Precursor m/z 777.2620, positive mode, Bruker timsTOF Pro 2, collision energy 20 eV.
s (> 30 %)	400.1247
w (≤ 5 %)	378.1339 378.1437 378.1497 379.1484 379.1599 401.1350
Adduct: [2M+Na]+
Neutral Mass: 377.1351
Formula: C19H18F3N3O2
